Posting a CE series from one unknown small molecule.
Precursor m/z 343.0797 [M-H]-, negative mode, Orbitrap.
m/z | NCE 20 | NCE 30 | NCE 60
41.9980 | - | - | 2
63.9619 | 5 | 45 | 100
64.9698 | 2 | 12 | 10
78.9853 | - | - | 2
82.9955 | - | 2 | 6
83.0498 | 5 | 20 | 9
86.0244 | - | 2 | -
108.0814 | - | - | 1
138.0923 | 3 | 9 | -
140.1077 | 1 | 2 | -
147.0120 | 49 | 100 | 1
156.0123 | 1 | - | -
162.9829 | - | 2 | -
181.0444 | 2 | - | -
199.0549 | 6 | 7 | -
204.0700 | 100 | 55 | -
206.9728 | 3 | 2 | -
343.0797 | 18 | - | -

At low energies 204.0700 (C8H14NO3S-) dominates the spectrum; 63.9619 (O2S-) does so at high energies.
Annotate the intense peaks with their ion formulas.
204.0700 C8H14NO3S-, 147.0120 C5H7O3S-, 83.0498 C5H7O-, 64.9698 HO2S-, 63.9619 O2S-
Which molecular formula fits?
C14H20N2O4S2
Proposed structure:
O=C(NCc1cccs1)N1CCOC2(CCS(=O)(=O)CC2)C1
